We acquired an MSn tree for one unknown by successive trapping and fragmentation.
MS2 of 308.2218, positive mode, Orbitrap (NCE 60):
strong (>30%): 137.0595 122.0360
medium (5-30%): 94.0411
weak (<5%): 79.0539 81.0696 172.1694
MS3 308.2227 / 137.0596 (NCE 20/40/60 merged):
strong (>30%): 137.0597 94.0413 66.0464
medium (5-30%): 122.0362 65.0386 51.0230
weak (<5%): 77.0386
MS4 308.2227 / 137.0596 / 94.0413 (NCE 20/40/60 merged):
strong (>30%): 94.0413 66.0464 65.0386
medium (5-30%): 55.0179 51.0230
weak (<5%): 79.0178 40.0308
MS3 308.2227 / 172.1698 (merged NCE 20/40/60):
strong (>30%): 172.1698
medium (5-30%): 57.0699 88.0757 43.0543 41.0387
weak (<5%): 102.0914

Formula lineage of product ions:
C18H30NO3+, minus C10H21NO gives C8H9O2+, minus C2H3O gives C6H6O+
C18H30NO3+, minus C8H8O2 gives C10H22NO+
1. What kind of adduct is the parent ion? [M+H]+
2. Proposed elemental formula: C18H29NO3
3. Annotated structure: COc1cc(CNC(=O)CCCCCCC(C)C)ccc1O
4. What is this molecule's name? Dihydrocapsaicin
5. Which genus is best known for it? Capsicum
